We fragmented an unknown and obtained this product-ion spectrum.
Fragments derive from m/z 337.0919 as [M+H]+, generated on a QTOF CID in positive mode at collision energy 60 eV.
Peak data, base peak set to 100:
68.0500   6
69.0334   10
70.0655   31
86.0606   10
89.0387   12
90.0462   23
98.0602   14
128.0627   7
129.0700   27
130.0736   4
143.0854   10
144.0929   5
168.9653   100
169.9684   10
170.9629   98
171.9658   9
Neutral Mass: 336.0837
Precursor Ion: C16H22BrN2O+
Fragments: 168.9653 C7H6Br+, 143.0854 C11H11+, 129.0700 C10H9+, 128.0627 C10H8+, 98.0602 C5H8NO+, 86.0606 C4H8NO+, 70.0655 C4H8N+, 69.0334 C4H5O+
Diagnostic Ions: 70.0655 = pyrrolinium (proline/pyrrolidine immonium)
Formula: C16H21BrN2O
Rdbe: 7
Groups: amide, secondary amine, benzene ring, pyrrolidine, aryl bromide
Smiles: O=C(NCC1(c2ccc(Br)cc2)CCC1)C1CCNC1
Name: N-{[1-(4-bromophenyl)cyclobutyl]methyl}pyrrolidine-3-carboxamide
